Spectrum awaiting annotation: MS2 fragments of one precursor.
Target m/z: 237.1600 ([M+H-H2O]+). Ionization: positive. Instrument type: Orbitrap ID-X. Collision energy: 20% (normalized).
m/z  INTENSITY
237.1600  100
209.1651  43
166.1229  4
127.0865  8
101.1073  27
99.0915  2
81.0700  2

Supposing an [M+H-H2O]+ ion, M works out to 237.1600 + 17.0033 = 254.1633 Da.
At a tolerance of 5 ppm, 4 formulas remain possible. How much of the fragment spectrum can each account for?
C13H22N2O3 +1.0 ppm, 100%
C10H23FN2O4 -3.5 ppm, 34%
C8H23ClN6O +4.3 ppm, 34%
best_formula=C13H22N2O3 ppm_error=+1.0 rdbe=4
Subformula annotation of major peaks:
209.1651 C12H21N2O+, loss of carbon monoxide (CO)
166.1229 C10H16NO+, loss of C3H5NO
127.0865 C6H11N2O+, loss of C7H10O
101.1073 C5H13N2+, loss of C8H8O2
Fragment-to-structure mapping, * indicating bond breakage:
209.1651 *C1(CC(=O)N2CCN(C)CC2)CCCC1
127.0865 *C(=O)N1CCN(C)CC1
101.1073 *N1CCN(C)CC1
This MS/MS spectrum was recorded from CN1CCN(C(=O)CC2(C(=O)O)CCCC2)CC1, which has the formula C13H22N2O3.
